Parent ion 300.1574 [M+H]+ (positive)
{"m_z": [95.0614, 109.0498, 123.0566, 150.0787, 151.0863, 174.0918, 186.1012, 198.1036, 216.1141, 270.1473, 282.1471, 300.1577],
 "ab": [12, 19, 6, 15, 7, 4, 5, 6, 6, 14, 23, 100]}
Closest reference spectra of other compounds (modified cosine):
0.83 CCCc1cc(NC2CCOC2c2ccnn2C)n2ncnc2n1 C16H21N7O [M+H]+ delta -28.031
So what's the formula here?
C14H17N7O
Major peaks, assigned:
282.1471 C14H16N7+; 270.1473 C13H16N7+; 150.0787 C6H8N5+
How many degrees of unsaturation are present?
10
Which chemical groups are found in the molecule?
pyrazole, pyrimidine
2D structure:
Cc1cc(NC2CCOC2c2ccnn2C)n2ncnc2n1
Instrument:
Bruker timsTOF Pro 2
CE:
20/40/60 eV combined
CCS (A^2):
167.9
